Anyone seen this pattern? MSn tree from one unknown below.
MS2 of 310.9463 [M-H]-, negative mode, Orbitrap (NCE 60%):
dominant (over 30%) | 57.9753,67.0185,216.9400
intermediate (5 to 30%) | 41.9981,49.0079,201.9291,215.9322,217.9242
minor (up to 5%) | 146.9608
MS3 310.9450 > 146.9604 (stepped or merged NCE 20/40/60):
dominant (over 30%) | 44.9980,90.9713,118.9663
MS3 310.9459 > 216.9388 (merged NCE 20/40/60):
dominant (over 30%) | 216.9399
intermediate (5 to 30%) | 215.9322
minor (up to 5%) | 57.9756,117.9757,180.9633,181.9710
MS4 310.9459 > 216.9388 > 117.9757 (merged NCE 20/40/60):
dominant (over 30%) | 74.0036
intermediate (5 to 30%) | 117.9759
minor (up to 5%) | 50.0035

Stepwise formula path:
C12H5Cl2N2O2S- -(C5H2O2)-> C7H3Cl2N2S-
Question: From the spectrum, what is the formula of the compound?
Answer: C12H6Cl2N2O2S
Question: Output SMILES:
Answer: c1cc(Cl)c2nc(NC(=O)c3ccco3)sc2c1Cl
